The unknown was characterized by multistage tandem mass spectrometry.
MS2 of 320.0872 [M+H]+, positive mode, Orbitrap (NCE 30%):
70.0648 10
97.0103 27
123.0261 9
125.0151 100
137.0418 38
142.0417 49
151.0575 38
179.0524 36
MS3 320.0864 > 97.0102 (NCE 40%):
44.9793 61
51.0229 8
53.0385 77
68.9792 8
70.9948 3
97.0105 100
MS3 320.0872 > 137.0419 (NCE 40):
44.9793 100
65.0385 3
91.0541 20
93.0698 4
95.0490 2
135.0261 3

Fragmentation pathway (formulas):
C17H19ClNOS+ -(C9H10ClNO)-> C8H9S+
1. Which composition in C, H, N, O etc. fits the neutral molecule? C17H18ClNOS
2. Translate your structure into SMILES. Cc1ccc(SCCC(=O)NCc2ccccc2Cl)cc1
3. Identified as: N-(2-chlorobenzyl)-3-[(4-methylphenyl)sulfanyl]propanamide
